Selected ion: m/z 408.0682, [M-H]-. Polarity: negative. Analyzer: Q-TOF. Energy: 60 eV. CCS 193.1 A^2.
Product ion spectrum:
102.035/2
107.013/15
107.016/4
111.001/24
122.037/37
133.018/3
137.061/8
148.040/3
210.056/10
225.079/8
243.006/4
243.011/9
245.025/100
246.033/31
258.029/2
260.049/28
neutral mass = 409.0751
precursor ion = C19H19ClNO5S-
fragments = 137.061 C8H9O2-, 111.001 C6H4Cl-, 107.016 C3H7O2S-
formula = C19H20ClNO5S
rdbe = 10
groups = amide, sulfone, methoxy, benzene ring, aryl chloride
smiles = COc1ccc(CNC(=O)C2(S(=O)(=O)c3ccc(Cl)cc3)CC2)cc1OC
name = 1-(4-chlorobenzenesulfonyl)-N-[(3,4-dimethoxyphenyl)methyl]cyclopropane-1-carboxamide
